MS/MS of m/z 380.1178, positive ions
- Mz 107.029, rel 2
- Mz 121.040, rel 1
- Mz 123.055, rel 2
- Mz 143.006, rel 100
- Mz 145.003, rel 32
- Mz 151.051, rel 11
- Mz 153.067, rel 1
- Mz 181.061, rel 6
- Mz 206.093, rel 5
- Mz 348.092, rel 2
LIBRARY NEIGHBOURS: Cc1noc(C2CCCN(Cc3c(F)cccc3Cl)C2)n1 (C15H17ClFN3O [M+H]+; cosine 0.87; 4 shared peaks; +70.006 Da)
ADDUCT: [M+H]+
NEUTRAL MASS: 379.1099
FORMULA: C18H19ClFN3O3
FRAGMENTS: 181.061 C8H9N2O3+; 151.051 C7H7N2O2+; 143.006 C7H5ClF+
RDBE: 10
SMILES: COCCn1nc(C(=O)N(Cc2c(F)cccc2Cl)C2CC2)ccc1=O
NAME: N-[(2-chloro-6-fluorophenyl)methyl]-N-cyclopropyl-1-(2-methoxyethyl)-6-oxo-1,6-dihydropyridazine-3-carboxamide
INSTRUMENT: Bruker timsTOF Pro 2
COLLISION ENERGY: 40 eV
CCS: 184.6
